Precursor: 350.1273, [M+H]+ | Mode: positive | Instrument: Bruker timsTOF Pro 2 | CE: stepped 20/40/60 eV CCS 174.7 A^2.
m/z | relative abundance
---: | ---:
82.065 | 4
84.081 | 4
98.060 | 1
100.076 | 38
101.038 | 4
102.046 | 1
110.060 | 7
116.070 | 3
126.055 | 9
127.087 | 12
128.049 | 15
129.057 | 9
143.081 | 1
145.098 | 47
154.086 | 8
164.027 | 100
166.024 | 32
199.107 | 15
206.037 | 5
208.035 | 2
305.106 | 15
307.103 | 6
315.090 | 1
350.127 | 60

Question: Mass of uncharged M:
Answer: 349.1193
Question: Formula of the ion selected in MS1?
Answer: C17H21ClN3O3+
Question: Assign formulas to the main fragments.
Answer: 305.106 C16H18ClN2O2+, 199.107 C9H15N2O3+, 164.027 C9H7ClN+, 145.098 C6H13N2O2+, 128.049 C9H6N+, 127.087 C6H11N2O+, 126.055 C6H8NO2+, 100.076 C5H10NO+
Question: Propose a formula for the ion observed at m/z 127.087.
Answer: C6H11N2O+
Question: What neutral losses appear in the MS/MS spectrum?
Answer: CH3NO (formamide (or NH3 + CO)) to 305.106
Question: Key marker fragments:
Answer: 84.081 = tetrahydropyridinium (piperidine type)
Question: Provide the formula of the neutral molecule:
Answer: C17H20ClN3O3
Question: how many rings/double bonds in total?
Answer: 9
Question: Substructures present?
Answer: amide; alcohol; benzene ring; indole; piperidine; aryl chloride
Question: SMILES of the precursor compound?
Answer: NC(=O)C1(O)CCCN(C(=O)CCn2ccc3cc(Cl)ccc32)C1
